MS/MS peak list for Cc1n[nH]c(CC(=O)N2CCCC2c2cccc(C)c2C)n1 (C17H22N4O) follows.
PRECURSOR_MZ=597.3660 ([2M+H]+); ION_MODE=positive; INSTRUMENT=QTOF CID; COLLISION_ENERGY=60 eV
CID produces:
159.116 100
124.051 62
144.093 57
176.144 46
299.184 37
145.107 5
